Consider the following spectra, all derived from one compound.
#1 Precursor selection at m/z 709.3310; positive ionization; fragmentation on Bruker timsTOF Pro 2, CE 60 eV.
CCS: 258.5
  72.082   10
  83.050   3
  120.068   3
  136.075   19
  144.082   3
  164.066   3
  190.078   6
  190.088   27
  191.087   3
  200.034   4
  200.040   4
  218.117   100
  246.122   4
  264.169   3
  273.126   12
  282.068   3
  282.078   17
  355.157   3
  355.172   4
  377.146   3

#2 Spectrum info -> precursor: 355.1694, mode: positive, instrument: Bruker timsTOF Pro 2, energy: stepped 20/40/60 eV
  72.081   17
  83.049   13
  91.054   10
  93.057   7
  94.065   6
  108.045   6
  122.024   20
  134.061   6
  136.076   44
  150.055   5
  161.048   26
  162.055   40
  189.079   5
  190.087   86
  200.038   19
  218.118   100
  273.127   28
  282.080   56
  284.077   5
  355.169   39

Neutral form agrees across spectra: 354.1619 from 709.3310 as [2M+H]+, 354.1621 from 355.1694 as [M+H]+.
formula	C17H26N2O4S
fragments	from the [M+H]+ precursor, 282.080 C13H16NO4S+, 218.118 C13H16NO2+, 190.087 C11H12NO2+, 162.055 C9H8NO2+, 136.076 C8H10NO+
name	N-[5-(diethylsulfamoyl)-2-ethoxyphenyl]cyclobutanecarboxamide
smiles	CCOc1ccc(S(=O)(=O)N(CC)CC)cc1NC(=O)C1CCC1
